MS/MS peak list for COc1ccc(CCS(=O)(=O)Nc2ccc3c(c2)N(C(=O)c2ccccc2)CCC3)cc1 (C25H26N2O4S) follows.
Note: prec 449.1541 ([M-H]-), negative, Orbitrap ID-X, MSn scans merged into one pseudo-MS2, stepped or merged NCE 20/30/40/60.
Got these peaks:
strong [over 30%]: 223.0877 251.1186. medium [5 to 30%]: 41.9984 102.0350 118.0664 144.0456 145.0408 146.0486 193.0771 221.0721 233.1086 249.1036 449.1536. weak [up to 5%]: 65.9985 143.0616 145.0772 146.0612 195.0928 222.0799 223.1241.
